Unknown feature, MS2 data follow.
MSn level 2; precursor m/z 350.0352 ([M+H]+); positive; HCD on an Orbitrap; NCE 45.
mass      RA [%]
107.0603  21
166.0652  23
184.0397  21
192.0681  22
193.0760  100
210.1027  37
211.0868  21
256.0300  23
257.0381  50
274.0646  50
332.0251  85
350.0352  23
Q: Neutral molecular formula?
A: C15H12ClN3O3S
Q: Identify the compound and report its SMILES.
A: O=C(CCl)Nc1cccc(NC2=NS(=O)(=O)c3ccccc32)c1
